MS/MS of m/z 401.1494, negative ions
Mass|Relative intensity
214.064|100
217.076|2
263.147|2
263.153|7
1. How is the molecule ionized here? [M+HCOO]-
2. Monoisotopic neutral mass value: 356.1518
3. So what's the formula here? C15H24N4O4S
4. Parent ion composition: C16H25N4O6S-
5. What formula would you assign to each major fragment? 214.064 C8H12N3O2S-
6. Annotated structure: COC1(CNC(=O)N2CCS(=O)(=O)CC2c2cnn(C)c2)CCC1
7. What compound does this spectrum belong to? N-[(1-methoxycyclobutyl)methyl]-3-(1-methyl-1H-pyrazol-4-yl)-1,1-dioxo-1lambda6-thiomorpholine-4-carboxamide
8. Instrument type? Bruker timsTOF Pro 2
9. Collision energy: 20 eV
10. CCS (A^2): 191.6
